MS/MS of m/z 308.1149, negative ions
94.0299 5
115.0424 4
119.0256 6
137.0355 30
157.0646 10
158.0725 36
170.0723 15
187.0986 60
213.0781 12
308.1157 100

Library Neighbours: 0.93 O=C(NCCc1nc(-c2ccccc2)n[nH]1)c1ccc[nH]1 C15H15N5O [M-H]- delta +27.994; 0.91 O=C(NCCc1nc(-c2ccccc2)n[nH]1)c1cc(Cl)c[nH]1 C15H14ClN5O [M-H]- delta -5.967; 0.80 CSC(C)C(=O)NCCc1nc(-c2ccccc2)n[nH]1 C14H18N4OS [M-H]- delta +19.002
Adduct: [M-H]-
Candidate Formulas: C16H15N5O2 (-1.3 ppm), C10H21Cl2N7 (-4.4 ppm), C13H16FN5O3 (-5.0 ppm), C14H20N3O3P (-6.6 ppm); 28 CHNOPSFCl formulas within 10 ppm
Formula: C16H15N5O2
Smiles: O=C(NCCc1nc(-c2ccccc2)n[nH]1)c1ncccc1O
Instrument: Bruker timsTOF Pro 2
Collision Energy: stepped 20/40/60 eV
Ccs: 174.9
